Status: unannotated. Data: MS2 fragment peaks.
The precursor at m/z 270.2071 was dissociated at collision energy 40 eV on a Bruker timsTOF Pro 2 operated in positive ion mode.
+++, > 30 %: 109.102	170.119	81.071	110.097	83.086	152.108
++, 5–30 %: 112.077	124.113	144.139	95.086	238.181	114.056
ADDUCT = [M+H]+
FORMULA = C15H27NO3
SMILES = COC1(CC(=O)N2CCC(CO)(C(C)C)C2)CCC1
